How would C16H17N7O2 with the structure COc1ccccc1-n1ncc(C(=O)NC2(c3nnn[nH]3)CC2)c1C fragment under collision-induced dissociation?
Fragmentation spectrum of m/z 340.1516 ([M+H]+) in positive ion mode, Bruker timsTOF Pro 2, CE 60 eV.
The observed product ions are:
above 30% of base peak: m/z 172.063; 200.058; 183.056 [C11H7N2O+]; 143.061 [C9H7N2+]
5-30%: m/z 144.068 [C9H8N2+]; 171.058 [C10H7N2O+]; 215.083 [C12H11N2O2+]; 134.060
CCS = 262.2
